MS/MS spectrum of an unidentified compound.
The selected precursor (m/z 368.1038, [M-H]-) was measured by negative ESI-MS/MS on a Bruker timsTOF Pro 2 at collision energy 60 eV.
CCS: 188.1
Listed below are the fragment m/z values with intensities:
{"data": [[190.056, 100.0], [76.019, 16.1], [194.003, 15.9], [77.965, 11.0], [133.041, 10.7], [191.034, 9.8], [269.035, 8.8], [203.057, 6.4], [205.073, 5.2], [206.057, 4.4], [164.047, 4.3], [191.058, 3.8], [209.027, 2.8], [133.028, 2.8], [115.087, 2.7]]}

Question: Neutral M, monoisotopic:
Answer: 369.1107
Question: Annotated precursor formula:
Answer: C14H18N5O5S-
Question: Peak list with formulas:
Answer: 269.035 C9H9N4O4S-; 194.003 C7H4N3O2S-; 77.965 NO2S-
Question: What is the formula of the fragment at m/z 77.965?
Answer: NO2S-
Question: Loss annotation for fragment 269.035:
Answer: C5H9NO
Question: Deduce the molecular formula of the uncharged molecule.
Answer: C14H19N5O5S
Question: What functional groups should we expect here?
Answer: amide, sulfonamide, pyridine, pyrimidine
Question: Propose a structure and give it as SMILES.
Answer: CC(C)NC(=O)CNS(=O)(=O)c1cnc2c(c1)c(=O)n(C)c(=O)n2C
Question: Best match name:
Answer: 2-{1,3-dimethyl-2,4-dioxo-1H,2H,3H,4H-pyrido[2,3-d]pyrimidine-6-sulfonamido}-N-(propan-2-yl)acetamide
